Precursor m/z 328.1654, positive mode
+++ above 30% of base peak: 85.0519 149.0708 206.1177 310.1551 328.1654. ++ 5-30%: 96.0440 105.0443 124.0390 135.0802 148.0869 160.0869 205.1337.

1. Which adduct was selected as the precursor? [M+H]+
2. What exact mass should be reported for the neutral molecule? 327.1583
3. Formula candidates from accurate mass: C16H23F2N3S (+0.1 ppm), C18H21N3O3 (-0.5 ppm), C11H21N9OS (-2.6 ppm), C11H27ClN5O2P (-3.0 ppm); 18 CHNOPSFCl formulas within 5 ppm
4. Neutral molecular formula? C18H21N3O3
5. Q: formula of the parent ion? C18H22N3O3+
6. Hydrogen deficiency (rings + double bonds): 10
7. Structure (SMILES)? c1(OCC(=O)NCCNC(=O)c2ccccn2)ccc(C)c(C)c1
8. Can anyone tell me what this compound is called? N-(2-{[(3,4-dimethylphenoxy)acetyl]amino}ethyl)pyridine-2-carboxamide
9. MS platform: Orbitrap ID-X
10. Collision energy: stepped or merged NCE 20/30/60
